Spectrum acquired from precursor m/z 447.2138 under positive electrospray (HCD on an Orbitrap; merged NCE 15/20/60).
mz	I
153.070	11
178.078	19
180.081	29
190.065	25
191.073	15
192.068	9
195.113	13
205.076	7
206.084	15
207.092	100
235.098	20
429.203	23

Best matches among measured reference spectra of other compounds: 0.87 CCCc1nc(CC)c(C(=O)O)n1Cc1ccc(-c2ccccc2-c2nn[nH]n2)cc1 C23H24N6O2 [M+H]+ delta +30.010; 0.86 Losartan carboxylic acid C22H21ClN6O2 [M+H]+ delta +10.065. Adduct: [M+H]+. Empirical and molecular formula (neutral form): C24H26N6O3. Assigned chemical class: Benzenoids > Benzene and substituted derivatives > Biphenyls and derivatives. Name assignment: Olmesartan. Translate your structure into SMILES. CCCc1nc(C(C)(C)O)c(C(=O)O)n1Cc1ccc(-c2ccccc2-c2nn[nH]n2)cc1.
